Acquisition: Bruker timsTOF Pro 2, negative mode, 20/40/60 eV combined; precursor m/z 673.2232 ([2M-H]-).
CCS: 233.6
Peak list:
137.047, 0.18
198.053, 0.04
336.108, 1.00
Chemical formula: C15H14F3N5O. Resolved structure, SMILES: Cn1c(C(=O)NCCc2nnc[nH]2)cc2cc(C(F)(F)F)ccc21.
